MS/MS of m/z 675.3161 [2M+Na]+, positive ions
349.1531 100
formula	C19H22N2O3
precursor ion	C38H44N4NaO6+
fragments	349.1531 C19H22N2NaO3+
instrument	Bruker timsTOF Pro 2
collision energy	20 eV
ccs	247.2
